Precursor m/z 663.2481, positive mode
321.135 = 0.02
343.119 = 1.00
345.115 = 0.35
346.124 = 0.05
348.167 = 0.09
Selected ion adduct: [2M+Na]+
Identify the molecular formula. C17H21ClN2O2
Which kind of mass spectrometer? Bruker timsTOF Pro 2
Which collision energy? stepped 20/40/60 eV
CCS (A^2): 251.4
